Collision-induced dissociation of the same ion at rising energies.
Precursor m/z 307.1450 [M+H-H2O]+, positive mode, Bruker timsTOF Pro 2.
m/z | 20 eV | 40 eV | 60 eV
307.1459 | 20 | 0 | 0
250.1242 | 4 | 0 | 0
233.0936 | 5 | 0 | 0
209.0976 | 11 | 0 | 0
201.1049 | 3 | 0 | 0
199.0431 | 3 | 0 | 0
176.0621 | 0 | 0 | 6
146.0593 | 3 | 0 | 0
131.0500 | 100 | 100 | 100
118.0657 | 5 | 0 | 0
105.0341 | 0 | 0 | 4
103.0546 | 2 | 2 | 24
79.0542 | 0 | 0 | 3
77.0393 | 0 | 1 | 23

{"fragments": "131.0500 C9H7O+; 103.0546 C8H7+; 77.0393 C6H5+", "formula": "C19H20N2O3", "smiles": "c1ccc(CO)c(CNC(=O)N(C)Cc2cc3ccccc3o2)c1", "name": "3-[(1-benzofuran-2-yl)methyl]-1-{[2-(hydroxymethyl)phenyl]methyl}-3-methylurea"}
